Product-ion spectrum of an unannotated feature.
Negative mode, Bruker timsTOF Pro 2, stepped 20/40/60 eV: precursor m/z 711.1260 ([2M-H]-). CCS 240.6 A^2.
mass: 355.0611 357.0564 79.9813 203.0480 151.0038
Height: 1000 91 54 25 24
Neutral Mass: 356.0665
Precursor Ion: C30H33F2N4O6S4-
Fragments: 79.9813 H2NO2S-
Formula: C15H17FN2O3S2
Rdbe: 8
Groups: amide, sulfonamide, benzene ring, piperidine, thiophene, aryl fluoride
Smiles: NS(=O)(=O)CC1CCCN(C(=O)c2cc3c(F)cccc3s2)C1
